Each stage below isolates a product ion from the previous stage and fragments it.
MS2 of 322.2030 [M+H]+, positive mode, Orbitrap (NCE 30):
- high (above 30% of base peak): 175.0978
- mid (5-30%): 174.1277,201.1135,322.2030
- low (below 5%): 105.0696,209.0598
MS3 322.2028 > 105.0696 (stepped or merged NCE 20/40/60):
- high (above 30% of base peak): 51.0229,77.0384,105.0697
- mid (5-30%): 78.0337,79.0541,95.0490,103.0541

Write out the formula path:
C19H24N5+ -(C11H15N5)-> C8H9+
Q: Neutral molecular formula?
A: C19H23N5
Q: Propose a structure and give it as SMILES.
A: Cc1cc2c(N3CCN(CCc4ccccc4)CC3)nccn2n1
Q: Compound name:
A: 1-{2-methylpyrazolo[1,5-a]pyrazin-4-yl}-4-(2-phenylethyl)piperazine
